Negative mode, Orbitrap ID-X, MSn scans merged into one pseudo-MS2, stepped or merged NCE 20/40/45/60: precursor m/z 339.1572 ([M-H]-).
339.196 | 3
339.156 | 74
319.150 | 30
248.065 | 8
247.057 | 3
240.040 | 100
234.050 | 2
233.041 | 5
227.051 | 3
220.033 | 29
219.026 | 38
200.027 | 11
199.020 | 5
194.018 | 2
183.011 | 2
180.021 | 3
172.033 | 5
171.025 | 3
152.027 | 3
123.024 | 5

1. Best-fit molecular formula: C19H23F3O2
2. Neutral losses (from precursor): FH (hydrogen fluoride) to 319.150
3. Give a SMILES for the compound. C(C)CCCCCCC=C1C=C(C(F)(F)F)c2cc(O)c(O)cc21
4. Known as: (E/Z)-E64FC26
